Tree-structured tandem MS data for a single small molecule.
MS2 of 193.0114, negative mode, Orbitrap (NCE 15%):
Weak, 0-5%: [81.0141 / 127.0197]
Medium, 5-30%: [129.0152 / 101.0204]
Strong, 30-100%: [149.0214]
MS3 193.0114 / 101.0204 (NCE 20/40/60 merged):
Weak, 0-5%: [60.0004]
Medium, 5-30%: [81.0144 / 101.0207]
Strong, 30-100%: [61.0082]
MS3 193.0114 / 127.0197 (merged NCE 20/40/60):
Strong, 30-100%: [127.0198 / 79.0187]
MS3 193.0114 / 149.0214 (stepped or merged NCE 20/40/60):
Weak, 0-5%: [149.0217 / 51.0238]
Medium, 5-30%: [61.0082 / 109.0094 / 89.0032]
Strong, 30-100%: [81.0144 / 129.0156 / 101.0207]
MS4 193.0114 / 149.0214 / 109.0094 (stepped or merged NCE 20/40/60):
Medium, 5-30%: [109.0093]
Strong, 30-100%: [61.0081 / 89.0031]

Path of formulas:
C7H4F3O3-, minus C2HFO3 gives C5H3F2-
C7H4F3O3-, minus CF2O gives C6H4FO2-
C7H4F3O3-, minus CO2 gives C6H4F3O-, minus F2H2 gives C6H2FO-
adduct: [M-H]-
formula: C7H5F3O3
smiles: O=C(O)Cc1cc(C(F)(F)F)co1
